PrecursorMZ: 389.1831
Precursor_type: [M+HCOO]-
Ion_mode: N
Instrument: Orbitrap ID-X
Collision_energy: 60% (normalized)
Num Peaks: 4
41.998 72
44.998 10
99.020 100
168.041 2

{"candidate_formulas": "C17H32Cl2F2 (0.0 ppm), C18H24N4O3 (+0.2 ppm), C18H32O2S2 (+1.5 ppm), C11H30ClN6O2P (-2.2 ppm), C12H30Cl2N6O (-2.7 ppm); 23 CHNOPSFCl formulas within 5 ppm", "formula": "C18H24N4O3", "fragments": "99.020 C3H3N2O2-, 41.998 CNO-", "smiles": "O=C(NCCN1C(=O)CNC1=O)N1CCC(Cc2ccccc2)CC1"}
